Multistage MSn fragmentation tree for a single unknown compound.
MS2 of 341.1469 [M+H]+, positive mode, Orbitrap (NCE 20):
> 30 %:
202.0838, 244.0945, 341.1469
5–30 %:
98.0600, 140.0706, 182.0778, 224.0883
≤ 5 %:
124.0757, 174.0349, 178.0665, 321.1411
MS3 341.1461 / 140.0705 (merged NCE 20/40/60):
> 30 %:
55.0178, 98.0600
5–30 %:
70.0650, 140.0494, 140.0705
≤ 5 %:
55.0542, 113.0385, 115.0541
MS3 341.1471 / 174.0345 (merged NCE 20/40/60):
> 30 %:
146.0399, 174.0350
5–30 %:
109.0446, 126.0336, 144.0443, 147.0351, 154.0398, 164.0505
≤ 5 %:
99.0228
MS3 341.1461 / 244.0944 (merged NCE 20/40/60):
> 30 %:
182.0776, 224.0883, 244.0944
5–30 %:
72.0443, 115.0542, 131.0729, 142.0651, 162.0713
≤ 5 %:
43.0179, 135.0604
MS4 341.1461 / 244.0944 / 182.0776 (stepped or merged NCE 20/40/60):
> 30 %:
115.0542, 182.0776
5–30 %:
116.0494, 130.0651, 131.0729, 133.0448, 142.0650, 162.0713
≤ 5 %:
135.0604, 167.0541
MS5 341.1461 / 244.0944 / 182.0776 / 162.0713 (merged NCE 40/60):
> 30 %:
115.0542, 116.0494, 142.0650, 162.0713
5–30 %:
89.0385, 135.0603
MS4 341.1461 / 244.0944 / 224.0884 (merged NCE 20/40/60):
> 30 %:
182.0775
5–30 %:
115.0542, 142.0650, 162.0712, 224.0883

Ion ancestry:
C17H20F3N2O2+, minus C10H10F3N gives C7H10NO2+
C17H20F3N2O2+, minus C5H7NO gives C12H13F3NO+, minus C2H3FO gives C10H10F2N+, minus FH gives C10H9FN+
C17H20F3N2O2+, minus C5H7NO gives C12H13F3NO+, minus FH gives C12H12F2NO+
Formula	C17H19F3N2O2
Smiles	O=C1CCCC(CC(=O)N2CCc3cccc(C(F)(F)F)c3C2)N1
